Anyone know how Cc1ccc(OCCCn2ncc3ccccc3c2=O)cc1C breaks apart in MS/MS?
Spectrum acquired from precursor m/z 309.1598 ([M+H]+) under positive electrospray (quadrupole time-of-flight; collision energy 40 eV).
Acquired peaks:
big peaks (over 30%): 159.056 [C9H7N2O+] | mid-size peaks (5 to 30%): 187.087 [C11H11N2O+] 132.045 | small peaks (up to 5%): 104.050 147.056 [C8H7N2O+]
CCS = 173.2
